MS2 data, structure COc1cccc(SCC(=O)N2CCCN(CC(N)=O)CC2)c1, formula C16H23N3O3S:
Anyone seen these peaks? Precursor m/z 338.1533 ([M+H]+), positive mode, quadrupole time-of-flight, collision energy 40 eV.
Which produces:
109.0652 ... 135 C7H9O+
113.1079 ... 1000 C6H13N2+
138.0141 ... 285
153.0376 ... 663 C8H9OS+
158.1295 ... 520 C7H16N3O+
165.0371 ... 133 C9H9OS+
238.0907 ... 247 C12H16NO2S+
250.0901 ... 992 C13H16NO2S+
